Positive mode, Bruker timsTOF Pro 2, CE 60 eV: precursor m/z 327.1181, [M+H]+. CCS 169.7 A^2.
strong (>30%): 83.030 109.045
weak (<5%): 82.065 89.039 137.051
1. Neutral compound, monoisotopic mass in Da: 326.1100
2. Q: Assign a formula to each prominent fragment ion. 109.045 C7H6F+; 89.039 C7H5+
3. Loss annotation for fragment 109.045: C8H14N2O3S
4. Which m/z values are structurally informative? 109.045 = fluorobenzyl
5. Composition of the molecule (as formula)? C15H19FN2O3S
6. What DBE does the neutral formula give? 7
7. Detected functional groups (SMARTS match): nitrile; sulfonamide; benzene ring; aryl fluoride
8. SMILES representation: Cc1cc(S(=O)(=O)N(CCC#N)CC2CCOC2)ccc1F
9. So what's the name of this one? N-(2-cyanoethyl)-4-fluoro-3-methyl-N-[(oxolan-3-yl)methyl]benzene-1-sulfonamide
